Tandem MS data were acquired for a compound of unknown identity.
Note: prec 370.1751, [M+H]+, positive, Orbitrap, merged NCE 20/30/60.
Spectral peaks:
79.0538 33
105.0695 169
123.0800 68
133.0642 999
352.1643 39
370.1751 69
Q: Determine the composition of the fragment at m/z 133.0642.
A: C9H9O+
Q: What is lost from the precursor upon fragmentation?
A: H2O (water) to 352.1643
Q: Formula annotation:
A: C20H23N3O4
Q: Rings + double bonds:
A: 11
Q: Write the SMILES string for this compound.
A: Cc1ccc(C(=O)Nc2cc(C(=O)N3CCOCC3)cn(C)c2=O)cc1C
